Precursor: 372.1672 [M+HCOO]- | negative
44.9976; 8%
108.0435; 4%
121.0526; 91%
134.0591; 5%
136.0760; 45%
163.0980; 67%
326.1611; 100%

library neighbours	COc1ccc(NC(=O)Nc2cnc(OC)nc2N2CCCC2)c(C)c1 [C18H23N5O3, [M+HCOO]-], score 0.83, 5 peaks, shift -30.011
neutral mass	327.1695
candidate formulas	C17H29NOS2 (-0.2 ppm), C17H21N5O2 (-1.6 ppm), C12H21F4N5O (+2.4 ppm), C14H30FNO2S2 (-3.7 ppm); 14 CHNOPSFCl formulas within 5 ppm
formula	C17H21N5O2
fragments	326.1611 C17H20N5O2-, 121.0526 C5H5N4-, 108.0435 C4H4N4-
smiles	COc1ccc(C)cc1NC(=O)Nc1cnc(N2CCCC2)nc1
instrument	Orbitrap ID-X
collision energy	merged NCE 15/20/60
